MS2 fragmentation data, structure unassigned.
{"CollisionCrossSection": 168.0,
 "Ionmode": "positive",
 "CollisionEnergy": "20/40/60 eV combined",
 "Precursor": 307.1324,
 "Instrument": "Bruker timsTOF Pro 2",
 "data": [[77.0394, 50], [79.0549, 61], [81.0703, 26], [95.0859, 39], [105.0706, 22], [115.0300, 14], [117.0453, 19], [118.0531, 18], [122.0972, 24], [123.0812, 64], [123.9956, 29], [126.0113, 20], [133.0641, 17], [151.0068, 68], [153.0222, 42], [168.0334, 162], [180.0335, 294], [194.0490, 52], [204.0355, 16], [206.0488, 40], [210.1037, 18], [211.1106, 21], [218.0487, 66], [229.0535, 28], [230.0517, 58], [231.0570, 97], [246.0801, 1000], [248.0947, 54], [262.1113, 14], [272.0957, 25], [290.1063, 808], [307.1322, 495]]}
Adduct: [M+H]+
Neutral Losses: H3N (ammonia) to 290.1063
Formula: C15H19ClN4O
Smiles: Cc1c(Cl)cnc(N2CCCC(CC(N)=O)CC2)c1C#N
